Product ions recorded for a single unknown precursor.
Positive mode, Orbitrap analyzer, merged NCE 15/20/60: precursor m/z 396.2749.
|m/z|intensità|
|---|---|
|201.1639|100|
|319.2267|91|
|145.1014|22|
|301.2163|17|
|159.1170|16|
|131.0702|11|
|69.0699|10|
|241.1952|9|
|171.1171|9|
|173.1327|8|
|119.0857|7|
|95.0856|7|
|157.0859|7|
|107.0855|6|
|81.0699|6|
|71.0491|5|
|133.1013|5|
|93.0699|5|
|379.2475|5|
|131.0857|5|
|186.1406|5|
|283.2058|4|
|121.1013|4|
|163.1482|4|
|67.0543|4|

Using [M+NH4]+, the arithmetic 396.2749 - 18.0338 gives 378.2411 Da for M.
Candidates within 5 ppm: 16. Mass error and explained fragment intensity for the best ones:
C22H34O5 +1.2 ppm, 89%
C23H30N4O -2.3 ppm, 65%
C23H35FOS +4.8 ppm, 65%
No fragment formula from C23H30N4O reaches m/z 319.2267, yet C22H34O5 explains it as C20H31O3+.
C22H34O5 explains the most fragment signal, so it is taken as the formula (+1.2 ppm, 6 rings plus double bonds).
Assign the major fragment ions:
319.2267 C20H31O3+, loss of C2H7NO2
301.2163 C20H29O2+, loss of C2H9NO3
201.1639 C15H21+, loss of C7H17NO5
159.1170 C12H15+, loss of C10H23NO5
145.1014 C11H13+, loss of C11H25NO5
131.0702 C6H11O3+, loss of C16H27NO2
69.0699 C5H9+, loss of C17H29NO5; prenyl cation
Cleavage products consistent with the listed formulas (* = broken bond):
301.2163 *CC1=CCC2C(C)(C)CCCC2(C)C12CCC(C)(CC(*)=O)O2
131.0702 *CCC(C)(CC(=O)O)O*
69.0699 *CCC(*)(C)C
Identified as 17-Acetoxygrindelic acid (C22H34O5); SMILES: CC(=O)OCC1=CCC2C(C)(C)CCCC2(C)C12CCC(C)(CC(=O)O)O2
Biosynthetic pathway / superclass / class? Terpenoids; Diterpenoids
Genus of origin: Grindelia
